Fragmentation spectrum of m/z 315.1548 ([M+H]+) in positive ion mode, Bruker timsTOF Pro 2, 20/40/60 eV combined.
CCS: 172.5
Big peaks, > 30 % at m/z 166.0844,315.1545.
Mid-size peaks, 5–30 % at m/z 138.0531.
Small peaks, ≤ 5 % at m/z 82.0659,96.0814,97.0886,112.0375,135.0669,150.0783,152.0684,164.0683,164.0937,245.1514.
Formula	C13H17F3N6
Groups	tertiary amine; piperidine; trifluoromethyl
Smiles	Cc1nnc2ccc(NC3CCC(C(F)(F)F)N(C)C3)nn12
